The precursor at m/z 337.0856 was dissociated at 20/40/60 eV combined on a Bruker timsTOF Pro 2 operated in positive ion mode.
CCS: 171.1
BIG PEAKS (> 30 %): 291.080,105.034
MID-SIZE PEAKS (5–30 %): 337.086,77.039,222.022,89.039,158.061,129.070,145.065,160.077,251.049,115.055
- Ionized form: [M+H]+
- Monoisotopic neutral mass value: 336.0780
- Formula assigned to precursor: C15H17N2O5S+
- Give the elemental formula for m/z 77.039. C6H5+
- Neutral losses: CH2O2 (formic acid (or H2O + CO)) to 291.080
- Proposed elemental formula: C15H16N2O5S
- Which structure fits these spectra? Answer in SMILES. N(CC=C)(CC(=O)O)S(=O)(=O)c1nc(C)oc1-c1ccccc1
- What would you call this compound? 2-[N-(prop-2-en-1-yl)-2-methyl-5-phenyl-1,3-oxazole-4-sulfonamido]acetic acid
